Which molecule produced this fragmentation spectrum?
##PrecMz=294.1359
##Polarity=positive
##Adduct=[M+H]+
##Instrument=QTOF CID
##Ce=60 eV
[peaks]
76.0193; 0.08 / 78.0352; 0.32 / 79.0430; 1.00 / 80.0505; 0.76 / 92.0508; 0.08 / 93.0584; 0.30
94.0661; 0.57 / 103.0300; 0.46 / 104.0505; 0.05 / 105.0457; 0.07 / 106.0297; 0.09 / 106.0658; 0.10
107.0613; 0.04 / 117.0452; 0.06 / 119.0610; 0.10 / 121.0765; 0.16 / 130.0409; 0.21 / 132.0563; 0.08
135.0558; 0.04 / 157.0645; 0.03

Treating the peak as [M+H]+ leaves a neutral of 294.1359 - 1.0073 = 293.1286 Da.
Against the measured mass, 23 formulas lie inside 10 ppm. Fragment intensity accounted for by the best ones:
C13H16FN5O2 -0.6 ppm, 100%
C14H20N3O2P -2.4 ppm, 100%
C16H15N5O +3.3 ppm, 100%
Tie-break: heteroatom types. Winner C16H15N5O (+3.3 ppm, RDBE 12); runner-up C13H16FN5O2 needs more element kinds.
Fragment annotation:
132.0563 C7H6N3+, loss of C9H10N2O
130.0409 C7H4N3+, loss of C9H12N2O
121.0765 C7H9N2+, loss of C9H7N3O
119.0610 C7H7N2+, loss of C9H9N3O
106.0297 C6H4NO+, loss of C10H12N4
103.0300 C6H3N2+, loss of C10H13N3O
80.0505 C5H6N+, loss of C11H10N4O
79.0430 C5H5N+, loss of C11H11N4O
78.0352 C5H4N+, loss of C11H12N4O
The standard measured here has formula C16H15N5O and structure N#Cc1ccc(N2CCN(C(=O)c3ccncc3)CC2)cn1.
